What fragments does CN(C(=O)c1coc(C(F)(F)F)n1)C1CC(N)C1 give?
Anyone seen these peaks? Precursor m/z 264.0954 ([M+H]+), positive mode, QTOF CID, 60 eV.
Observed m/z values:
163.9958,21 (C5HF3NO2+)|136.0010,11 (C4HF3NO+)|108.0062,100 (C3HF3N+)|87.9997,3 (C3F2N+)|84.0820,2 (C5H10N+)|70.0660,2 (C4H8N+)|
68.9954,9 (CF3+)
